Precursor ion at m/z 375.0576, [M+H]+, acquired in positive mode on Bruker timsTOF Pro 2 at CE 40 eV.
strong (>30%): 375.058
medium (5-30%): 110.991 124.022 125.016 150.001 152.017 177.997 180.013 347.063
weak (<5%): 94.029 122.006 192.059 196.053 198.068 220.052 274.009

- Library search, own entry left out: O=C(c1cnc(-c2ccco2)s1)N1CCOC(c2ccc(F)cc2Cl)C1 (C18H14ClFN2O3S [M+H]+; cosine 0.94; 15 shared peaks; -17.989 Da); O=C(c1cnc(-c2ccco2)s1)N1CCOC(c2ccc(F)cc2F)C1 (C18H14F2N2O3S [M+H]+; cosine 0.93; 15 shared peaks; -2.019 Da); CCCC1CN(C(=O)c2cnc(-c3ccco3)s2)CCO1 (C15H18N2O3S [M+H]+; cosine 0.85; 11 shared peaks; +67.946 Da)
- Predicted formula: C18H15ClN2O3S
- Losses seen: CO (carbon monoxide) to 347.063
- How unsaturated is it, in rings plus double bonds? 12
- Structure, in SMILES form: O=C(c1cnc(-c2ccco2)s1)N1CCOC(c2cccc(Cl)c2)C1
- Compound: 2-(3-chlorophenyl)-4-[2-(furan-2-yl)-1,3-thiazole-5-carbonyl]morpholine
